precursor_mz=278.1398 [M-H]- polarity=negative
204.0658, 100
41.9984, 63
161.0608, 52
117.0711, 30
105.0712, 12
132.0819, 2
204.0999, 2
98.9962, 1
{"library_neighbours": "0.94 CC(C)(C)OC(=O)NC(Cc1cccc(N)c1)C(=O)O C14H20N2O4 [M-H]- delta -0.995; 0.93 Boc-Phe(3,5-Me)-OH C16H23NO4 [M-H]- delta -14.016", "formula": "C15H21NO4", "fragments": "161.0608 C10H9O2-; 117.0711 C9H9-; 105.0712 C8H9-; 41.9984 CNO-", "diagnostic_ions": "41.9984 = cyanate", "smiles": "Cc1ccc(CC(NC(=O)OC(C)(C)C)C(=O)O)cc1", "instrument": "Orbitrap ID-X, MSn scans merged into one pseudo-MS2", "collision_energy": "NCE 15/20/40/60 merged"}
